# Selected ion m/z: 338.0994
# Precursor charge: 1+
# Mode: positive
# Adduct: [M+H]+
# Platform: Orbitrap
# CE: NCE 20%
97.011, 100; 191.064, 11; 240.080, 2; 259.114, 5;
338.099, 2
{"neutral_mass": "337.0919", "candidate_formulas": "C15H11N7O3 (-0.6 ppm), C15H16F5NS (-0.7 ppm), C15H19N3O2S2 (+0.8 ppm), C12H17F2N3O4S (+4.0 ppm), C12H17F6NOS (-4.1 ppm); 44 CHNOPSFCl formulas within 5 ppm", "formula": "C15H19N3O2S2", "rdbe": "8", "smiles": "CS(=O)(=O)c1ccc(N2CCN(Cc3cccs3)CC2)nc1"}
